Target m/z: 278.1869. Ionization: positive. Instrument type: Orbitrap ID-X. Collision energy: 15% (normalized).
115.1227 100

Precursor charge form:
[M+H]+
Empirical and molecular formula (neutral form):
C15H23N3O2
Which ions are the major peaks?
115.1227 C6H15N2+
Structural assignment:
CCN1CCN(C(=O)NCCc2ccc(O)cc2)CC1
